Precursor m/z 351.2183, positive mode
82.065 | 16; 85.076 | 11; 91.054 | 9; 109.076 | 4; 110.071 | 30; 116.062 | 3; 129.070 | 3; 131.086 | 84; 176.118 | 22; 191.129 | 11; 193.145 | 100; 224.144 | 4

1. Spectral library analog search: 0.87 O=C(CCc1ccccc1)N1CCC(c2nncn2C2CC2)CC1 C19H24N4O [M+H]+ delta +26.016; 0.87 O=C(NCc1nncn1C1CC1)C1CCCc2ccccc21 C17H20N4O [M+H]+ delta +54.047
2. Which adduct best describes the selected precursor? [M+H]+
3. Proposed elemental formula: C21H26N4O
4. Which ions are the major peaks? 193.145 C10H17N4+; 176.118 C10H14N3+; 131.086 C10H11+; 110.071 C5H8N3+; 82.065 C5H8N+
5. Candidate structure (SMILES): O=C(Cc1ccc2c(c1)CCC2)N1CCC(c2nnc3n2CCC3)CC1
6. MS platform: Orbitrap ID-X
7. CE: NCE 60
